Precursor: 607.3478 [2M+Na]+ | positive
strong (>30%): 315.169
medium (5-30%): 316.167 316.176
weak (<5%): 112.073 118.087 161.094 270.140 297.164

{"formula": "C16H24N2O3", "fragments": "315.169 C16H24N2NaO3+, 118.087 C5H12NO2+", "smiles": "CCOc1ccc(C2CC2NC(=O)NCC(O)CC)cc1", "instrument": "Bruker timsTOF Pro 2", "collision_energy": "60 eV", "ccs": "252.7"}
